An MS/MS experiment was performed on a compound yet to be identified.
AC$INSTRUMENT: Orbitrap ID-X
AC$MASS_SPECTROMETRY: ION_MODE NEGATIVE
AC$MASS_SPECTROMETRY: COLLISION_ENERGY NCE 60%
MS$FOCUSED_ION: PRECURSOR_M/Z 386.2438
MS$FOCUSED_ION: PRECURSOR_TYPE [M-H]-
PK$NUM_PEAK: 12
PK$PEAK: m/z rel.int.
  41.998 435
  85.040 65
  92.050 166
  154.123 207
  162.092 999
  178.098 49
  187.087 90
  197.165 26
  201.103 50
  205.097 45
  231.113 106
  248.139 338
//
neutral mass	387.2522
precursor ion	C22H32N3O3-
fragments	248.139 C13H18N3O2-; 162.092 C10H12NO-; 154.123 C9H16NO-; 92.050 C6H6N-; 41.998 CNO-
diagnostic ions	41.998 = cyanate
formula	C22H33N3O3
rdbe	8
groups	amide, benzene ring
smiles	CC(C)C(=O)Nc1ccc(C(=O)NCCNC(=O)CCC2CCCCC2)cc1
